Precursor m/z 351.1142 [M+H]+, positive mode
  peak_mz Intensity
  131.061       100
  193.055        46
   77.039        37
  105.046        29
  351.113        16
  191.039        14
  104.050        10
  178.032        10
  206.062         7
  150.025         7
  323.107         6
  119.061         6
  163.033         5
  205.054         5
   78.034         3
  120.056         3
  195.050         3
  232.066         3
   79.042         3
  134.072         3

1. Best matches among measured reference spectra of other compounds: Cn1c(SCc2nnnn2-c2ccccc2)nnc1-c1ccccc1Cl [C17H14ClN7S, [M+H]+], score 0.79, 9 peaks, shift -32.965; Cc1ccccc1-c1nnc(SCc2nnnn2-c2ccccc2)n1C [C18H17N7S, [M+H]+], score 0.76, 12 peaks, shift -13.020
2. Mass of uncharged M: 350.1062
3. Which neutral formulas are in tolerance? C16H14N8S (+2.0 ppm), C14H21Cl2FN4O (-2.1 ppm), C8H18F3N6O4P (-2.9 ppm), C14H16FN6O2P (+3.7 ppm), C15H24ClFN2S2 (+4.5 ppm); 105 CHNOPSFCl formulas within 10 ppm
4. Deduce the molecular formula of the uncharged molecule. C16H14N8S
5. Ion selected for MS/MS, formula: C16H15N8S+
6. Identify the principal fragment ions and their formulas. 206.062 C9H10N4S+; 205.054 C9H9N4S+; 193.055 C8H9N4S+; 191.039 C8H7N4S+; 178.032 C7H6N4S+; 78.034 C5H4N+; 77.039 C6H5+
7. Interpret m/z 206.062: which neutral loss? C7H5N4
8. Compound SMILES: Cn1c(SCc2nnnn2-c2ccccc2)nnc1-c1ccncc1
9. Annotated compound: 4-(4-methyl-5-{[(1-phenyl-1H-1,2,3,4-tetrazol-5-yl)methyl]sulfanyl}-4H-1,2,4-triazol-3-yl)pyridine
10. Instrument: Bruker timsTOF Pro 2
11. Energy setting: stepped 20/40/60 eV
12. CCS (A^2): 187.1
